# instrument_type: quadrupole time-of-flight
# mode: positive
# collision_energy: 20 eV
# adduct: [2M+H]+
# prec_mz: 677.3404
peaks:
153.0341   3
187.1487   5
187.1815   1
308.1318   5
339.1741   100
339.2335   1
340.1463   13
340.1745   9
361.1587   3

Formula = C17H26N2O3S
Smiles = CNS(=O)(=O)CC(=O)N1CCCCC1c1ccc(C(C)C)cc1
